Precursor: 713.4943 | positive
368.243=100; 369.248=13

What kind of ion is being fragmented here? [2M+Na]+. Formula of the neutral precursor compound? C19H31N5O. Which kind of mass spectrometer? Bruker timsTOF Pro 2. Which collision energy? 20 eV. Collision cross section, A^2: 272.4.
